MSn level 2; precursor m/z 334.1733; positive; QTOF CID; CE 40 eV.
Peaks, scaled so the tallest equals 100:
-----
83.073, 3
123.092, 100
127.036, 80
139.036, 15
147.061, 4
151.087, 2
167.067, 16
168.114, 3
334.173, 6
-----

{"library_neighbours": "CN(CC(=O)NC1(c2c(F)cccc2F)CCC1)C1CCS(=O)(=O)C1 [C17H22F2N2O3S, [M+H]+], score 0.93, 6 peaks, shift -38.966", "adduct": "[M+H]+", "formula": "C18H21F2N3O", "precursor_ion": "C18H22F2N3O+", "fragments": "167.067 C10H9F2+, 147.061 C10H8F+, 139.036 C8H5F2+, 127.036 C7H5F2+, 123.092 C7H11N2+", "smiles": "Cc1n[nH]c(C)c1C(C)C(=O)NCC1(c2c(F)cccc2F)CC1"}
